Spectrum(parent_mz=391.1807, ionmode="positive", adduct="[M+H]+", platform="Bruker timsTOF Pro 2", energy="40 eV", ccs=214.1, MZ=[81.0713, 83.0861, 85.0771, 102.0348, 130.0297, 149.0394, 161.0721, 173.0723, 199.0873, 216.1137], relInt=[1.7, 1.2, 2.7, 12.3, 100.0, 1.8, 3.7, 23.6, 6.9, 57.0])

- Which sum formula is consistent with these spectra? C19H26N4O3S
- Parent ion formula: C19H27N4O3S+
- Note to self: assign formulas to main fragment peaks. 216.1137 C12H14N3O+; 199.0873 C12H11N2O+; 173.0723 C10H9N2O+; 130.0297 C8H4NO+; 102.0348 C7H4N+
- Unsaturation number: 9
- Detected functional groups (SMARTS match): amide; nitrile; sulfonamide; benzene ring; piperazine
- Putative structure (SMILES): O=S(=O)(N1CCN(C(=O)c2cccc(C#N)c2)CC1)N(C)C1CCCCC1
